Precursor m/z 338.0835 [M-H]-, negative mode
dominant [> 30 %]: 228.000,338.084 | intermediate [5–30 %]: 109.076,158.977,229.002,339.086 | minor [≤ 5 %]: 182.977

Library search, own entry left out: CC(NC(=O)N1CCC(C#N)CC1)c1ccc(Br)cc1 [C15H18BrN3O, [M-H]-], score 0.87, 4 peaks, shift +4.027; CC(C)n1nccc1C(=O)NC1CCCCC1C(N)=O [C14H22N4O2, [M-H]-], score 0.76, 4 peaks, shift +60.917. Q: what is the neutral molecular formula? C16H19Cl2N3O. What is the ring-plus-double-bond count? 8. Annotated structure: N#CC1CCN(C(=O)NCCCc2ccc(Cl)c(Cl)c2)CC1. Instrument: Bruker timsTOF Pro 2. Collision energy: 20 eV. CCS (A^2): 184.2.
